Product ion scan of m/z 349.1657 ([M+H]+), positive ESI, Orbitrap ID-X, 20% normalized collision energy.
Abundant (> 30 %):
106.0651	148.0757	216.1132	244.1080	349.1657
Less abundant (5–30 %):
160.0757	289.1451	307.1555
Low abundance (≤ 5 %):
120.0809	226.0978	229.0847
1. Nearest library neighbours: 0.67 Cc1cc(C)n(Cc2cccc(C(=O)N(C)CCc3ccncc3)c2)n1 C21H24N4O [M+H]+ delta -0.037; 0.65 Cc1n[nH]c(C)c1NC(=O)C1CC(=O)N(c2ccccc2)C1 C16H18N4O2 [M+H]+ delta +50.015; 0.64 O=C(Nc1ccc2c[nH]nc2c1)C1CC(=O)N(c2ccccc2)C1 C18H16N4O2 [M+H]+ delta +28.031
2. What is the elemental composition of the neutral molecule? C20H20N4O2
3. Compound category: Phenylpyrrolidines
4. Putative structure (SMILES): CN(C)c1cccc(-c2nc(C3CC(=O)N(c4ccccc4)C3)no2)c1
